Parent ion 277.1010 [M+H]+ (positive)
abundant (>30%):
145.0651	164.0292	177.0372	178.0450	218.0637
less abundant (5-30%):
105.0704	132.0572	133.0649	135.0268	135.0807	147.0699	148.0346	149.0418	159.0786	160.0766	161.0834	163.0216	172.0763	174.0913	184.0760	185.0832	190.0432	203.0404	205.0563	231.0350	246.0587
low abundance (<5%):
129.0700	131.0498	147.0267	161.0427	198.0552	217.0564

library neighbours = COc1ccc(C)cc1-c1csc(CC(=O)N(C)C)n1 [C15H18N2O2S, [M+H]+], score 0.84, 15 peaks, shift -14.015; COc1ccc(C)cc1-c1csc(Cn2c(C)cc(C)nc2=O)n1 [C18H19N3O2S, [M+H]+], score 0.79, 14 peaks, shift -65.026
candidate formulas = C10H19ClF2O4 (-1.0 ppm), C14H16N2O2S (+1.7 ppm), C8H19Cl2FN4O (+6.3 ppm), C16H17ClO2 (+7.3 ppm); 36 CHNOPSFCl formulas within 10 ppm
formula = C14H16N2O2S
name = 2-[4-(2-methoxy-4-methylphenyl)-1,3-thiazol-2-yl]-N-methylacetamide
smiles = CNC(=O)Cc1nc(-c2ccc(C)cc2OC)cs1
instrument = Bruker timsTOF Pro 2
collision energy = 40 eV
ccs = 162.0
